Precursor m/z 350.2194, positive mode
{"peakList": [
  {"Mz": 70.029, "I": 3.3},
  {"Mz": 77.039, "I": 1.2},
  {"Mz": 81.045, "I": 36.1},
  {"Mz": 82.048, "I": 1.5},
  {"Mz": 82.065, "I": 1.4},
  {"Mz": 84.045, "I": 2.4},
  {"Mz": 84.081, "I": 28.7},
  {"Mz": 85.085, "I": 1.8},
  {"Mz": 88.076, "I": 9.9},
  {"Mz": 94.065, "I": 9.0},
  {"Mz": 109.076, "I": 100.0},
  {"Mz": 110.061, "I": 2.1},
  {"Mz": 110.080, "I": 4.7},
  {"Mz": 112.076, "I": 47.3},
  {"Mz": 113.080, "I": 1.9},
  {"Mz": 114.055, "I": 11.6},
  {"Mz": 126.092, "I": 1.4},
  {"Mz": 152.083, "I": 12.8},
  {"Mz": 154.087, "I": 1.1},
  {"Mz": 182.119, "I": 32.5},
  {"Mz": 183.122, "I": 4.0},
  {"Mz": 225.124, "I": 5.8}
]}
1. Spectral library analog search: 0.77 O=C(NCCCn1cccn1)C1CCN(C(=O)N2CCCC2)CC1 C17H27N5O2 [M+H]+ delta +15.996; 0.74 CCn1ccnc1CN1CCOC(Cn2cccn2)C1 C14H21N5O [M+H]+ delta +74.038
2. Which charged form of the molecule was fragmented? [M+H]+
3. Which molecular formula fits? C17H27N5O3
4. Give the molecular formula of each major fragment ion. 112.076 C6H10NO+, 109.076 C6H9N2+, 81.045 C4H5N2+
5. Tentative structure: O=C(NCCCn1cccn1)N1CCC(C(=O)N2CCOCC2)CC1
6. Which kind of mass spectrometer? Bruker timsTOF Pro 2
7. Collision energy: 60 eV
8. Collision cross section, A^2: 183.8
